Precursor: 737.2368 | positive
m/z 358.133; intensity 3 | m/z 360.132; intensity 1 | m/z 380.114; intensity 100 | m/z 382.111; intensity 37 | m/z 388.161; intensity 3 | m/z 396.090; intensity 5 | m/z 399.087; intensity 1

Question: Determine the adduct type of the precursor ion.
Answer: [2M+Na]+
Question: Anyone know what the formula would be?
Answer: C19H20ClN3O2
Question: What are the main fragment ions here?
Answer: 380.114 C19H20ClN3NaO2+
Question: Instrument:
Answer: Bruker timsTOF Pro 2
Question: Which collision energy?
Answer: 20 eV
Question: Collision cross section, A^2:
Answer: 257.2
